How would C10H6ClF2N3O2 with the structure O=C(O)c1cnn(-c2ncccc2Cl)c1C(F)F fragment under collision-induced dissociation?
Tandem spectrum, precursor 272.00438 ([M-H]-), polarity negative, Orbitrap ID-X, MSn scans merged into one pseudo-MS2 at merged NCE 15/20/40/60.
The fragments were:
strong (30-100%): 65.01431, 97.02055, 127.99064, 170.03557, 188.00165, 208.00773
medium (5-30%): 42.99872, 50.00339, 74.00335, 117.02680, 142.04081, 152.02502, 190.04170, 228.01408, 272.00368
